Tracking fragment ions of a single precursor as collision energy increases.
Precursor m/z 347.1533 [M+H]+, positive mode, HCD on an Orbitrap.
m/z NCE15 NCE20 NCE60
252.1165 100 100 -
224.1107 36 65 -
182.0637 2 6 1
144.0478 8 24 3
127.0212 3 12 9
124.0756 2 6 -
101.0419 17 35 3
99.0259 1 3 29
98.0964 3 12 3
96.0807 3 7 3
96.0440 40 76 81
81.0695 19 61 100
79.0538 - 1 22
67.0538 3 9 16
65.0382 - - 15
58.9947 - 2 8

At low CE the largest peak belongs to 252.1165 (C12H18N3OS+); by high CE, 81.0695 (C6H9+) is largest.
1. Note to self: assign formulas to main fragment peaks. 252.1165 C12H18N3OS+; 98.0964 C6H12N+; 96.0440 C5H6NO+; 81.0695 C6H9+; 79.0538 C6H7+; 67.0538 C5H7+; 65.0382 C5H5+
2. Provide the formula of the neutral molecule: C17H22N4O2S
3. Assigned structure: CCCc1nnsc1C(=O)NC1CCC(Oc2ccccn2)CC1
